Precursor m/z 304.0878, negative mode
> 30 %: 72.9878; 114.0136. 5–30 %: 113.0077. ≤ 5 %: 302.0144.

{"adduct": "[M-H]-", "formula": "C13H15N5O2S", "smiles": "CNC(=O)c1cccc(CNC(=O)Nc2nnc(C)s2)c1", "instrument": "Bruker timsTOF Pro 2", "collision_energy": "60 eV", "ccs": "167.4"}
